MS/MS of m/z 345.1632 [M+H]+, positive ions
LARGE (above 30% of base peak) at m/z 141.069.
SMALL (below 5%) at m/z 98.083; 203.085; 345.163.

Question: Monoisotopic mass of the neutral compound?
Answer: 344.1558
Question: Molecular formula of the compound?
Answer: C19H24N2O2S
Question: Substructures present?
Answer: tertiary amine; sulfonamide; benzene ring
Question: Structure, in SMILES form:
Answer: c1cccc2cccc(CN3CCCN(S(=O)(=O)C4CC4)CC3)c12
Question: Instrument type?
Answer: Orbitrap ID-X
Question: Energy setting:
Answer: NCE 30
